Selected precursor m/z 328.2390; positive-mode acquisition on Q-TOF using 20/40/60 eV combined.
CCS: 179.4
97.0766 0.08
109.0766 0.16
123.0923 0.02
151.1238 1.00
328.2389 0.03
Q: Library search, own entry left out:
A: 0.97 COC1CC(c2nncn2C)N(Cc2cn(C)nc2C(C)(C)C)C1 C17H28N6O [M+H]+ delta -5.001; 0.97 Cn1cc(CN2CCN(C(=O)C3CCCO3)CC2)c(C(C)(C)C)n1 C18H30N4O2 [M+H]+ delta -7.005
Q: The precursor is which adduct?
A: [M+H]+
Q: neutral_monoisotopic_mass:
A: 327.2311
Q: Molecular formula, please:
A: C20H29N3O
Q: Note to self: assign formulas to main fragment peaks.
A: 151.1238 C9H15N2+, 97.0766 C5H9N2+
Q: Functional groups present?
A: methoxy, tertiary amine, benzene ring, pyrazole
Q: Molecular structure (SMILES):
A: COc1cccc2c1CCN(Cc1cn(C)nc1C(C)(C)C)CC2
Q: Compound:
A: 3-[(3-tert-butyl-1-methyl-1H-pyrazol-4-yl)methyl]-6-methoxy-2,3,4,5-tetrahydro-1H-3-benzazepine
